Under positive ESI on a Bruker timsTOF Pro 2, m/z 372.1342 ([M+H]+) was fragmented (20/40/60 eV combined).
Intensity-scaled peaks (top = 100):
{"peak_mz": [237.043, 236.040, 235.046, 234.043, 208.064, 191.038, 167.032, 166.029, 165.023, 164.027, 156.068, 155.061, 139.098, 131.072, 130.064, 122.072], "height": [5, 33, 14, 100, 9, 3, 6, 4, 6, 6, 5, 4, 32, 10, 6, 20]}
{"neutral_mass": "371.1261", "precursor_ion": "C17H19ClN7O+", "fragments": "234.043 C11H9ClN3O+; 208.064 C10H11ClN3+; 191.038 C10H8ClN2+; 156.068 C10H8N2+; 155.061 C10H7N2+; 139.098 C6H11N4+; 122.072 C6H8N3+", "formula": "C17H18ClN7O", "smiles": "Cc1cc(NC(=O)NCCNc2cnccn2)nn1-c1ccccc1Cl"}
